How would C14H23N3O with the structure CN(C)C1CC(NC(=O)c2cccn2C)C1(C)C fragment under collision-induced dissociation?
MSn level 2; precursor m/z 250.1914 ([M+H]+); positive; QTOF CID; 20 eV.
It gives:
strong (>30%): 250.1922 [C14H24N3O+] 108.0453 [C6H6NO+]
medium (5-30%): 205.1345 [C12H17N2O+] 126.1288 [C8H16N+] 162.1291
weak (<5%): 188.1085 [C12H14NO+] 169.1347 [C9H17N2O+]
Ion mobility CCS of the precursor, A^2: 159.4
